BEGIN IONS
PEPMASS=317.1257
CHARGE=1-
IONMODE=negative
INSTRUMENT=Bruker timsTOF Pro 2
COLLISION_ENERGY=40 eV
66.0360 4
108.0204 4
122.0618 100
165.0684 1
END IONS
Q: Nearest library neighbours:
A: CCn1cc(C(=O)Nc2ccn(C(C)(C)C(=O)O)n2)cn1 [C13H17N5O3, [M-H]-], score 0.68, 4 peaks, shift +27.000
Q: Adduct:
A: [M-H]-
Q: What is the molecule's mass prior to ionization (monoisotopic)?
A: 318.1328
Q: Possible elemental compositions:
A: C15H18N4O4 (+0.5 ppm), C9H23ClN4O6 (+7.4 ppm), C15H19ClN6 (-9.4 ppm); 44 CHNOPSFCl formulas within 10 ppm
Q: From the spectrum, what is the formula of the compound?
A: C15H18N4O4
Q: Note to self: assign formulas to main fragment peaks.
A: 122.0618 C7H8NO-, 108.0204 C4H2N3O-, 66.0360 C4H4N-
Q: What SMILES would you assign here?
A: CC(C)(C(=O)O)n1ccc(NC(=O)c2noc3c2CCCC3)n1
